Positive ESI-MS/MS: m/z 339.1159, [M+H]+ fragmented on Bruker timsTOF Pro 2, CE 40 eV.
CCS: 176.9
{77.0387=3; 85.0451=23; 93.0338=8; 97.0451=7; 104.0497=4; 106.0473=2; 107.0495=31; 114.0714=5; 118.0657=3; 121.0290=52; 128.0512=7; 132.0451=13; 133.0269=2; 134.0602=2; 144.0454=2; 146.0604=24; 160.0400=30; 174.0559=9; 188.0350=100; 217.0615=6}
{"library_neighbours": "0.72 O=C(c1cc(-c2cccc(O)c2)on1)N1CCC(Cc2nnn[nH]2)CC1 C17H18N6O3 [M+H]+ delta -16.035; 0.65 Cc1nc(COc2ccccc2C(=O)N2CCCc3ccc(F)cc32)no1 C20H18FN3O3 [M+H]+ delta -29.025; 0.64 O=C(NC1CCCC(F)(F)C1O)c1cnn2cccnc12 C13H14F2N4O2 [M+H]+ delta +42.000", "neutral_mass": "338.1078", "formula": "C16H16F2N2O4", "fragments": "146.0604 C9H8NO+; 132.0451 C5H7FNO2+; 85.0451 C5H6F+", "diagnostic_ions": "77.0387 = phenyl", "groups": "amide, phenol, alcohol, benzene ring, piperidine", "smiles": "O=C(c1cc(-c2cccc(O)c2)on1)N1CCC(F)(F)C(CO)C1"}
